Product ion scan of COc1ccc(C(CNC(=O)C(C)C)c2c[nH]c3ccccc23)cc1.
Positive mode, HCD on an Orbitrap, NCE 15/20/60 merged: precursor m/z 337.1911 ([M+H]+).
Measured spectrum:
220.133 999
150.091 851
118.065 219
121.065 160
43.054 53
229.133 49
41.038 39
135.068 37
133.065 36
91.054 30
123.080 25
250.122 22
119.073 21
